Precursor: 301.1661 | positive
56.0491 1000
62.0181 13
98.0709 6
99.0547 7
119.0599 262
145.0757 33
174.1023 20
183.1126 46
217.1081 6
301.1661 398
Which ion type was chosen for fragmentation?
[M+H]+
Possible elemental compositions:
C16H20N4O2 (+0.7 ppm), C12H25FO7 (+1.3 ppm), C9H20N10S (-1.6 ppm), C14H25N2O3P (-4.8 ppm); 13 CHNOPSFCl formulas within 5 ppm
Neutral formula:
C16H20N4O2
Annotated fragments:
183.1126 C9H15N2O2+, 145.0757 C9H9N2+, 119.0599 C7H7N2+, 56.0491 C3H6N+
Predicted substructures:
urea; benzene ring; imidazole
Which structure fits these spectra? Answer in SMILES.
O=C(NC1CCOCC1)N1CC(n2cnc3ccccc32)C1
Instrument:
Orbitrap ID-X
CE:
NCE 30%
